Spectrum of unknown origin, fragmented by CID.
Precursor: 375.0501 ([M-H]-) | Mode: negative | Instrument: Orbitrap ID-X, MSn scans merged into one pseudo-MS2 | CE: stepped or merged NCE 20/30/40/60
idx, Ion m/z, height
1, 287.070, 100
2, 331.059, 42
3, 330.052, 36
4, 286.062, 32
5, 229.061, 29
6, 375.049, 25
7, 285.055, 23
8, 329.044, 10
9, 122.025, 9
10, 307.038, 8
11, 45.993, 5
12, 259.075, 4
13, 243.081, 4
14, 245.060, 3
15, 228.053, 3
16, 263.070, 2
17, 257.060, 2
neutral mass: 376.0583
precursor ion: C21H11O7-
fragments: 331.059 C20H11O5-; 330.052 C20H10O5-; 329.044 C20H9O5-; 307.038 C21H7O3-; 287.070 C19H11O3-; 286.062 C19H10O3-; 285.055 C19H9O3-; 259.075 C18H11O2-
neutral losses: CO2 (carbon dioxide) to 331.059, CH2O2 (formic acid (or H2O + CO)) to 329.044
formula: C21H12O7
rdbe: 16
class: Benzopyrans / 1-benzopyrans
groups: carboxylic acid, lactone, phenol, benzene ring
name: 5-Carboxyfluorescein
smiles: O=C(O)c1ccc2c(c1)C(=O)OC21c2ccc(O)cc2Oc2cc(O)ccc21
